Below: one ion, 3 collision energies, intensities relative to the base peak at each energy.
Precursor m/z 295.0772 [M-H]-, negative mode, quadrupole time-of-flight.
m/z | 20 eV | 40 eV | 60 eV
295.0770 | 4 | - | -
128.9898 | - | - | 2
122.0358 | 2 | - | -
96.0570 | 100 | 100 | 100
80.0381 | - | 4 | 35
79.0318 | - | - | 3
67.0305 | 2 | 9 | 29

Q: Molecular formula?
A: C13H14ClFN4O
Q: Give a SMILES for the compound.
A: CC(NC(=O)NCc1cc[nH]n1)c1ccc(Cl)c(F)c1
